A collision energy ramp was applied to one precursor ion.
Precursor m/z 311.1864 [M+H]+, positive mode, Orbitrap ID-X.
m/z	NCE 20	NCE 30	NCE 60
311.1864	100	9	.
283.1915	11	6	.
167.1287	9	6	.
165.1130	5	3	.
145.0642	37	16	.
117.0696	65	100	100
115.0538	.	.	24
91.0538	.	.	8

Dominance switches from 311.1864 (C18H23N4O+) to 117.0696 (C9H9+) across the collision energy range.
Fragments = 283.1915 C17H23N4+, 145.0642 C10H9O+, 117.0696 C9H9+, 115.0538 C9H7+
Formula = C18H22N4O
Smiles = Cc1nc(C2CCN(C(=O)C3(c4ccccc4)CC3)CC2)n[nH]1
